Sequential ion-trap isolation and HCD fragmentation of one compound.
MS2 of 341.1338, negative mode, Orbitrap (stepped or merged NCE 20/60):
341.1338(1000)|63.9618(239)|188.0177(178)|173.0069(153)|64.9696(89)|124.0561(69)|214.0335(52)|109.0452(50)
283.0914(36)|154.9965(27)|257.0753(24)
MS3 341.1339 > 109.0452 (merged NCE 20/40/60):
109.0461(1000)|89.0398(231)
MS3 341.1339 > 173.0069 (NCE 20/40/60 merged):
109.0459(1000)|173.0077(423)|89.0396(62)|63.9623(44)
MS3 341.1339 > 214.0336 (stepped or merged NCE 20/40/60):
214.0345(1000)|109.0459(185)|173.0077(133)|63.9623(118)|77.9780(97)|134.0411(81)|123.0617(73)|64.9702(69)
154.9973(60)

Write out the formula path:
C16H22FN2O3S- -(C9H16N2O3S)-> C7H6F-
Q: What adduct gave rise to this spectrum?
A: [M-H]-
Q: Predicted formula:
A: C16H23FN2O3S
Q: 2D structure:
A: Cc1cc(F)ccc1S(=O)(=O)NC1CCN(C2CCOCC2)C1
